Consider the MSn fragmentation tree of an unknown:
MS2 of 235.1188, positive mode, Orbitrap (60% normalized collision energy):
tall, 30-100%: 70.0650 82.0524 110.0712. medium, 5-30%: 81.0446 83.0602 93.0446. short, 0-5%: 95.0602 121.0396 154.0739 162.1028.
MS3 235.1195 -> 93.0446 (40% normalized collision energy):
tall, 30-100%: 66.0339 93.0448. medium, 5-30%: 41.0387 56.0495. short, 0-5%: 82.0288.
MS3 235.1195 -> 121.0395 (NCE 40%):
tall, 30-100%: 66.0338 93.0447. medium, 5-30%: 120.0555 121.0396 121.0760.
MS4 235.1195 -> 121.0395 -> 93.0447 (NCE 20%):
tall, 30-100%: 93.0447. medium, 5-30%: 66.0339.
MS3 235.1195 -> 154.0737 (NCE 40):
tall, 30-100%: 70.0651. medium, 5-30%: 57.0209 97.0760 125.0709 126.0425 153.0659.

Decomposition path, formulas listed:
C11H15N4O2+ -(C6H10N2O2)-> C5H5N2+
C11H15N4O2+ -(C5H10N2O)-> C6H5N2O+ -(CO)-> C5H5N2+
C11H15N4O2+ -(C4H5N2)-> C7H10N2O2+
{"adduct": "[M+H]+", "formula": "C11H14N4O2", "class": "Organic acids and derivatives > Carboxylic acids and derivatives > Amino acids, peptides, and analogues", "name": "Cyclo(his-pro)", "smiles": "O=C1NC(Cc2cnc[nH]2)C(=O)N2CCCC12"}
